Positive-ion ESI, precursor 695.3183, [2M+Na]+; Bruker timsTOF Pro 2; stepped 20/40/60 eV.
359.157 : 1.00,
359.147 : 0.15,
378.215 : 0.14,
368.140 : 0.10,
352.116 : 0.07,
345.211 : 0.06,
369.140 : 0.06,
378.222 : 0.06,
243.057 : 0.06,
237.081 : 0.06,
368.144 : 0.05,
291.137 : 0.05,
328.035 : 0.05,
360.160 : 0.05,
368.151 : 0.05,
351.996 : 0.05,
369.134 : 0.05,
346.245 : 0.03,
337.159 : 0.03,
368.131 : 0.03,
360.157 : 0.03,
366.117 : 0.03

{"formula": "C15H23F3N2O3", "smiles": "CC(C)(C)C1CN(C(=O)C2CC(=O)N(CC(F)(F)F)C2)CCO1"}
